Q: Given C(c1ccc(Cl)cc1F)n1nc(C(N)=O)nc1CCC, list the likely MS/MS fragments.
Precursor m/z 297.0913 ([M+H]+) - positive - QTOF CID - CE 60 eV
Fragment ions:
143.006 100 C7H5ClF+
107.030 38 C7H4F+
108.037 24 C7H5F+
116.990 12
83.029 8
123.000 2 C7H4Cl+
CCS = 167.2
